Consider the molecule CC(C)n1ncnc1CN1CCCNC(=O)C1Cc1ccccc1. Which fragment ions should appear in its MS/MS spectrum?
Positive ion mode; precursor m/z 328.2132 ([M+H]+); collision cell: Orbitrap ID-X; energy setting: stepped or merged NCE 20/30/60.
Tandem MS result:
44.049 / 30
56.049 / 7
58.065 / 4
70.040 / 15
70.065 / 8
100.050 / 7
105.069 / 33
125.082 / 25
129.069 / 10
132.080 / 9
134.096 / 23
144.080 / 4
146.096 / 36
160.112 / 4
167.129 / 100
189.138 / 87
217.133 / 9
257.176 / 7
300.218 / 56
328.213 / 11
